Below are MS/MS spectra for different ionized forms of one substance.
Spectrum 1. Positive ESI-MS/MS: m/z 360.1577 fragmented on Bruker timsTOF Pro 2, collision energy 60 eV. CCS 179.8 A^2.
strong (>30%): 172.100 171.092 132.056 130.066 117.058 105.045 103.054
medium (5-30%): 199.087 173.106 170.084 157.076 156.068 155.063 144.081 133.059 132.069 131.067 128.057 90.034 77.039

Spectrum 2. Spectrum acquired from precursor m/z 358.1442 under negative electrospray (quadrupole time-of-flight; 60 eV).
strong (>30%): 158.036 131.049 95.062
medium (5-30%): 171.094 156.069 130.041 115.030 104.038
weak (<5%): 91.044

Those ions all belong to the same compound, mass 359.1504 from 360.1577 as [M+H]+; 359.1515 from 358.1442 as [M-H]-.
Elemental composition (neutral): C19H17N7O
MS2 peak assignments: from the [M-H]- precursor, 171.094 C11H11N2-, 156.069 C10H8N2-, 130.041 C7H4N3-, 95.062 C5H7N2-, 91.044 C6H5N-
Report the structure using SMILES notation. Cc1cc(C)n(-c2ccc(C(=O)Nc3ccc(-n4cnnn4)cc3)cc2)n1
